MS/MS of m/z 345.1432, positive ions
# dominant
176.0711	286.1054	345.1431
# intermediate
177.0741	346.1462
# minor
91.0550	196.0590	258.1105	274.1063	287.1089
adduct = [M+H]+
neutral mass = 344.1348
candidate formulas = C13H29ClN2O2S2 (+0.1 ppm), C12H25ClN2O7 (+2.6 ppm), C16H22F2N2O2S (-3.1 ppm), C16H19F3N2O3 (+3.3 ppm), C22H20N2S (+3.5 ppm); 71 CHNOPSFCl formulas within 10 ppm
formula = C16H19F3N2O3
fragments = 286.1054 C14H15F3NO2+, 274.1063 C13H15F3NO2+, 176.0711 C10H10NO2+
rdbe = 7
smiles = CC(=O)NCc1ccc(C(=O)N2CCCC(O)(C(F)(F)F)C2)cc1
instrument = Bruker timsTOF Pro 2
collision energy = 20 eV
